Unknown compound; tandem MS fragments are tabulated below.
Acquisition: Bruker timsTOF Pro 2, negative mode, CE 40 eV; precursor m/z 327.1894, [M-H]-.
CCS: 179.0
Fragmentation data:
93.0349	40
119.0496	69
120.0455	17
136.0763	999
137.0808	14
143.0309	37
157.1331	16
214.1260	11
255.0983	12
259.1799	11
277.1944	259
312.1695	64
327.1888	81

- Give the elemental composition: C17H26F2N2O2
- What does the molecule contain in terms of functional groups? amide; secondary amine; benzene ring
- Structural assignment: CNC(CC(C)(C)C)C(=O)NC(C)c1cccc(OC(F)F)c1
